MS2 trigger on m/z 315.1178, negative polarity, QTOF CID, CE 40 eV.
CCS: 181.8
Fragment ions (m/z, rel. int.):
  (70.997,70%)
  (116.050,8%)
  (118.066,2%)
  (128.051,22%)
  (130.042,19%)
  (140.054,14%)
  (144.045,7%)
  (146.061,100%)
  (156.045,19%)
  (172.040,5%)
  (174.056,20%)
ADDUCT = [M-H]-
NEUTRAL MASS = 316.1245
FRAGMENTS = 174.056 C10H8NO2-, 156.045 C10H6NO-, 146.061 C9H8NO-, 130.042 C9H6O-, 128.051 C9H6N-
FORMULA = C17H20N2O2S
RDBE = 9
GROUPS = amide, alcohol, benzene ring, thiazole
SMILES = Cc1nc(CCC)sc1C(=O)NC1c2ccccc2CC1O
NAME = N-(2-hydroxy-2,3-dihydro-1H-inden-1-yl)-4-methyl-2-propyl-1,3-thiazole-5-carboxamide
